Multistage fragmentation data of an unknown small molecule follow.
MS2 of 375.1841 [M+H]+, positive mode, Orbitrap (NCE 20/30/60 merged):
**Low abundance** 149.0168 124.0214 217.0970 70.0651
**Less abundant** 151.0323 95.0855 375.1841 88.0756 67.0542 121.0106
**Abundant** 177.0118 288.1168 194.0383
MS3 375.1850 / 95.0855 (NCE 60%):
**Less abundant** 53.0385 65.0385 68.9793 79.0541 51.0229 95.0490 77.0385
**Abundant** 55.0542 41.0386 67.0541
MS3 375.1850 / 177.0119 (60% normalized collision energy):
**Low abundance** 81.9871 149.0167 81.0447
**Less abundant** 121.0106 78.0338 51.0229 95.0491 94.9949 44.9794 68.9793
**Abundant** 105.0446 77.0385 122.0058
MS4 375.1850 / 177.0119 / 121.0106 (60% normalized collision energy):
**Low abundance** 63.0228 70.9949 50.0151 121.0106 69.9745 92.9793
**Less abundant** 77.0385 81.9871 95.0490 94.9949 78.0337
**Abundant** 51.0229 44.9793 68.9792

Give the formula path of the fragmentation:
C19H27N4O2S+, minus C12H16N4O2S gives C7H11+
C19H27N4O2S+, minus C11H22N2O gives C8H5N2OS+, minus CN2O gives C7H5S+
{"formula": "C19H26N4O2S", "smiles": "CC(NC(=O)c1ccc(-c2ccn[nH]2)s1)C1(N2CCOCC2)CCCC1"}
